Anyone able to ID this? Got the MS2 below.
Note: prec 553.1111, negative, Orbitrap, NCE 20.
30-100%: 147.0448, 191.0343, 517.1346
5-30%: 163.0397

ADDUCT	[M+Cl]-
FORMULA	C25H26O12
SMILES	O=C(C=Cc1ccc(O)cc1)OCC1=CC2OC(=O)C3=COC(OC4OC(CO)C(O)C(O)C4O)C1C32
NAME	10-O-Coumaroyl-10-O-deacetylasperuloside
REPORTED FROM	Daphniphyllum himalense, Daphniphyllum himalaense, Daphniphyllum angustifolium
